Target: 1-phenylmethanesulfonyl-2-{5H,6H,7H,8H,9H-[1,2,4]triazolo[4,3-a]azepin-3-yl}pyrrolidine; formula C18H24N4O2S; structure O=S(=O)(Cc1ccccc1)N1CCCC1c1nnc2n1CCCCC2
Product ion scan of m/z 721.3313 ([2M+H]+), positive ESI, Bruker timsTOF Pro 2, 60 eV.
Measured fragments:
91.054 (0.25)
138.101 (0.06)
138.104 (0.04)
139.112 (0.04)
160.108 (0.07)
160.112 (0.09)
164.118 (0.05)
178.122 (0.04)
179.122 (0.03)
205.145 (0.04)
228.151 (1.00)
CCS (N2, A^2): 258.2
